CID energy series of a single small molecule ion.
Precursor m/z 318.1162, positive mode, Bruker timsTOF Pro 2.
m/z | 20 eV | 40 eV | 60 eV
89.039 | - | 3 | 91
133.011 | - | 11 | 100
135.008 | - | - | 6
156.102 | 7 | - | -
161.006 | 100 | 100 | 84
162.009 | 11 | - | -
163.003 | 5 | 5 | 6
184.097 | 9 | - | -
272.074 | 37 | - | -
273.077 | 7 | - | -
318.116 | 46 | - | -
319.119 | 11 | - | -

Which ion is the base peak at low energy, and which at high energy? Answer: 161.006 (C9H5OS+) and 133.011 (C8H5S+), respectively.
ADDUCT: [M+H]+
FRAGMENTS: 272.074 C15H14NO2S+; 161.006 C9H5OS+; 133.011 C8H5S+; 89.039 C7H5+
FORMULA: C17H19NO3S
SMILES: CCOC(=O)C1CCCN(C(=O)c2cc3ccccc3s2)C1
